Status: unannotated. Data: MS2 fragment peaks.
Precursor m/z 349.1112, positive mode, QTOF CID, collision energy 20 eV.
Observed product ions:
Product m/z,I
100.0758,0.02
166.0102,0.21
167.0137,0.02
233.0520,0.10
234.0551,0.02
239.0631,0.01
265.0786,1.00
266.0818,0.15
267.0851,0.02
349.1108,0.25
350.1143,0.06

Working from [M+H]+: M = 349.1112 - 1.0073 = 348.1039 Da.
Accurate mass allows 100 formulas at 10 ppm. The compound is C16H14F2N4O3 (+1.5 ppm, 11 rings plus double bonds).
Explained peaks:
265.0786 C13H11F2N2O2+, loss of C3H4N2O
233.0520 C12H7F2N2O+, loss of C4H8N2O2
166.0102 C8H2F2NO+, loss of C8H13N3O2
Fragment-to-structure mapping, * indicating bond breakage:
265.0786 *C1CC(OC)CN1C(=O)c1c(F)cc(C#N)cc1F
233.0520 *C1CC(*)N(C(=O)c2c(F)cc(C#N)cc2F)C1
166.0102 *C(=O)c1c(F)cc(C#N)cc1F
Answer: C16H14F2N4O3, COC1CC(c2nc(C)no2)N(C(=O)c2c(F)cc(C#N)cc2F)C1
